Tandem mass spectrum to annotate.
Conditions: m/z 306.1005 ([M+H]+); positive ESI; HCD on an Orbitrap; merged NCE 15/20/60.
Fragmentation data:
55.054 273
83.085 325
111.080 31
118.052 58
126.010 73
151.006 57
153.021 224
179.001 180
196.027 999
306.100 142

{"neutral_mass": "305.0931", "precursor_ion": "C15H17ClN3O2+", "fragments": "196.027 C8H7ClN3O+; 179.001 C8H4ClN2O+; 153.021 C7H6ClN2+; 83.085 C6H11+; 55.054 C4H7+", "formula": "C15H16ClN3O2", "rdbe": "9", "groups": "amide, benzene ring, aryl chloride", "name": "N-[5-(2-chlorophenyl)-1,3,4-oxadiazol-2-yl]cyclohexanecarboxamide", "smiles": "O=C(Nc1nnc(-c2ccccc2Cl)o1)C1CCCCC1"}
